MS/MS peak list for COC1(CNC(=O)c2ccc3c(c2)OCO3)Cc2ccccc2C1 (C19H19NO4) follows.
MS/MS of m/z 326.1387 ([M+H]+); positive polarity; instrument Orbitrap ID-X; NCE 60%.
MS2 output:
Product m/z & abundance (%) \\
149.0229 & 60 \\
129.0694 & 100 \\
128.0616 & 9 \\
